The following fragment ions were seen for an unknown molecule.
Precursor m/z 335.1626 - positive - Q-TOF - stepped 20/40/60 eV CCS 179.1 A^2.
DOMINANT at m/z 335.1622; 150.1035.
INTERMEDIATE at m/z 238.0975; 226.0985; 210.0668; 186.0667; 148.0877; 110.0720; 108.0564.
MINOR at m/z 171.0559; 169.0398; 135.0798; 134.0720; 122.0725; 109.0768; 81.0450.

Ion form [M+H]+; neutral M computed as 335.1626 - 1.0073 = 334.1553.
Accurate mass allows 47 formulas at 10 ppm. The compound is C18H18N6O (+3.3 ppm, 13 rings plus double bonds).
Here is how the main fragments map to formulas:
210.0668 C12H8N3O+, loss of C6H11N3
186.0667 C10H8N3O+, loss of C8H11N3
150.1035 C8H12N3+, loss of C10H7N3O
110.0720 C5H8N3+, loss of C13H11N3O
108.0564 C5H6N3+, loss of C13H13N3O
Observed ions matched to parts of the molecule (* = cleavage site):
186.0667 *Nc1ncnc2c1oc1ccccc12
150.1035 *C1CCN(c2ccn(C)n2)C1
Formula C18H18N6O - structure Cn1ccc(N2CCC(Nc3ncnc4c3oc3ccccc34)C2)n1.
